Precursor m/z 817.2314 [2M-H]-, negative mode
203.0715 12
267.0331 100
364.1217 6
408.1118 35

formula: C19H23NO7S
fragments: 408.1118 C19H22NO7S-, 364.1217 C18H22NO5S-, 267.0331 C12H11O5S-, 203.0715 C12H11O3-
name: 1-{[2-(ethoxycarbonyl)-3-methyl-1-benzofuran-5-yl]sulfonyl}azepane-2-carboxylic acid
smiles: CCOC(=O)c1oc2ccc(S(=O)(=O)N3CCCCCC3C(=O)O)cc2c1C
instrument: Bruker timsTOF Pro 2
collision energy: 60 eV
ccs: 265.4
